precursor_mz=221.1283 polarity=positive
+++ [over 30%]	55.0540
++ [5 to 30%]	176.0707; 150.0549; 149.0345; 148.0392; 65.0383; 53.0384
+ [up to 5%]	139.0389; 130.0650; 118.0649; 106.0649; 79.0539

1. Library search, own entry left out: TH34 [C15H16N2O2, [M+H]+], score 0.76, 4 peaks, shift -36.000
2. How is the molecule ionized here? [M+H]+
3. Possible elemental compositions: C12H16N2O2 (-0.7 ppm), C7H17ClN6 (+3.2 ppm)
4. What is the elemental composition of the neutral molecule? C12H16N2O2
5. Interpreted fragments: 176.0707 C10H10NO2+, 150.0549 C8H8NO2+, 148.0392 C8H6NO2+, 118.0649 C8H8N+, 106.0649 C7H8N+, 65.0383 C5H5+, 55.0540 C4H7+, 53.0384 C4H5+
6. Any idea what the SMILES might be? NC1CCN(c2ccc(C(=O)O)cc2)CC1
7. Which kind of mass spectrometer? Orbitrap ID-X
8. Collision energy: 60% (normalized)
